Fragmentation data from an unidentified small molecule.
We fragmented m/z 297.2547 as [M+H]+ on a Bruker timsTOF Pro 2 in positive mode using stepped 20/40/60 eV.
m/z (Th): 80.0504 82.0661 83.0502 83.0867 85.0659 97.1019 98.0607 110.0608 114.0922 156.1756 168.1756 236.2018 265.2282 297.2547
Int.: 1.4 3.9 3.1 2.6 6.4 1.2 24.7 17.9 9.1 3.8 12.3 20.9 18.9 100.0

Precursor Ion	C17H33N2O2+
Formula	C17H32N2O2
Rdbe	3
Smiles	C1CNCCC1(OC)C(=O)NC(C)CCC1CCCCC1
